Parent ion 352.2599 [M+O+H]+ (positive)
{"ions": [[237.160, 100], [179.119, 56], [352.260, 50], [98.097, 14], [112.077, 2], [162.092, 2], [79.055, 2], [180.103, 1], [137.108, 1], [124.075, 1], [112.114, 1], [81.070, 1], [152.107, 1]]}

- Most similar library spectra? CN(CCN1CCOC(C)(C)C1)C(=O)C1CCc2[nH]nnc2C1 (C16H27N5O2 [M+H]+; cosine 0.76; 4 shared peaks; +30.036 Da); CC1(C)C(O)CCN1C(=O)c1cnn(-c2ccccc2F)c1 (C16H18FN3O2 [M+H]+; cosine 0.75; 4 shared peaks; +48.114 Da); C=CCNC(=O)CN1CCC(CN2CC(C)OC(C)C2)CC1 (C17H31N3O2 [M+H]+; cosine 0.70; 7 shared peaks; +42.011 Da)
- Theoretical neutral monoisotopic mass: 335.2573
- Which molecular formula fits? C19H33N3O2
- Top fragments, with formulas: 237.160 C13H21N2O2+, 179.119 C10H15N2O+, 98.097 C6H12N+
- Name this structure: N-[1-(azepan-1-yl)propan-2-yl]-3-(5-tert-butyl-1,3-oxazol-2-yl)propanamide
- Propose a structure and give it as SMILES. CC(CN1CCCCCC1)NC(=O)CCc1ncc(C(C)(C)C)o1
- Instrument: Bruker timsTOF Pro 2
- Which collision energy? 20/40/60 eV combined
- Collision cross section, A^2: 193.3
